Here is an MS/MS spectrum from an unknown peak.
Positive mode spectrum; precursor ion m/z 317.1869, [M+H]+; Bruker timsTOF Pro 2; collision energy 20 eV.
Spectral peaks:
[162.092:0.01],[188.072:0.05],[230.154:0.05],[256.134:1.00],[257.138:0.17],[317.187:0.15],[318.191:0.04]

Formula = C18H24N2O3
Groups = amide, alcohol, methoxy, benzene ring, indole
Smiles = COc1ccc2c(c1)c(C(=O)NCCO)c(C)n2C1CCCC1
